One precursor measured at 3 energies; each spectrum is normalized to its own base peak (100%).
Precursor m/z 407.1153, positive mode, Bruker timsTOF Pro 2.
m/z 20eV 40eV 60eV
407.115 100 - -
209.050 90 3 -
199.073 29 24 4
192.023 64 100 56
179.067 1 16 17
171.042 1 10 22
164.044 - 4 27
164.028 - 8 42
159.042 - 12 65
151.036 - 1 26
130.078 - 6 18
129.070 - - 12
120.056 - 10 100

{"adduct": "[M+H]+", "fragments": "209.050 C8H9N4OS+, 199.073 C11H10F3+, 192.023 C8H6N3OS+, 171.042 C9H6F3+, 159.042 C8H6F3+, 151.036 C9H5F2+, 129.070 C10H9+", "formula": "C19H17F3N4OS", "smiles": "Cn1cc(-c2nc(C(=O)NCC3(c4cccc(C(F)(F)F)c4)CC3)cs2)cn1", "name": "2-(1-methyl-1H-pyrazol-4-yl)-N-({1-[3-(trifluoromethyl)phenyl]cyclopropyl}methyl)-1,3-thiazole-4-carboxamide"}
